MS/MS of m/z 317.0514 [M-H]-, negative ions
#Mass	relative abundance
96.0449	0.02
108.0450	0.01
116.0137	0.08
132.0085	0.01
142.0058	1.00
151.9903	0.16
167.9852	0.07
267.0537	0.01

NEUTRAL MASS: 318.0583
CANDIDATE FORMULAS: C12H14O10 (-0.1 ppm), C13H13ClF2N2O3 (+1.3 ppm), C9H12ClFN8S (+2.7 ppm); 38 CHNOPSFCl formulas within 5 ppm
FORMULA: C13H13ClF2N2O3
FRAGMENTS: 167.9852 C7H3ClNO2-, 151.9903 C7H3ClNO-, 116.0137 C7H2NO-
GROUPS: amide; lactam; benzene ring; aryl chloride
SMILES: O=C1CCCC(C(=O)Nc2ccc(Cl)cc2OC(F)F)N1
INSTRUMENT: Orbitrap ID-X
COLLISION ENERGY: NCE 60%
